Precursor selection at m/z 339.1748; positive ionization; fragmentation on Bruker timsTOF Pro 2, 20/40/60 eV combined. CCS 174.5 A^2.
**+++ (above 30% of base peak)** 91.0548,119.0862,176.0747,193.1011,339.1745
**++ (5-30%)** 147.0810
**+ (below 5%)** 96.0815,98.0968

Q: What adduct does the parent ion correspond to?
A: [M+H]+
Q: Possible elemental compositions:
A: C7H22ClF3N10 (+1.7 ppm), C17H26N2O3S (+3.3 ppm), C15H23FN6S (-4.1 ppm), C16H25F3O4 (-8.8 ppm); 42 CHNOPSFCl formulas within 10 ppm
Q: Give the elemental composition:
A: C17H26N2O3S
Q: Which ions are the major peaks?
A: 176.0747 C7H14NO2S+, 119.0862 C9H11+, 91.0548 C7H7+
Q: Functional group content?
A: amide, sulfonamide, benzene ring, piperidine
Q: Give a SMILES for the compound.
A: CC(Cc1ccccc1)C(=O)NCC1CCN(S(C)(=O)=O)CC1
